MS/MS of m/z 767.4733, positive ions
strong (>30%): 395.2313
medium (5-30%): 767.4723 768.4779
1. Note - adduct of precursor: [2M+Na]+
2. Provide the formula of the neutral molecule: C22H32N2O3
3. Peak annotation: 395.2313 C22H32N2NaO3+
4. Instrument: Bruker timsTOF Pro 2
5. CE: 20 eV
6. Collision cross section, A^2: 277.8
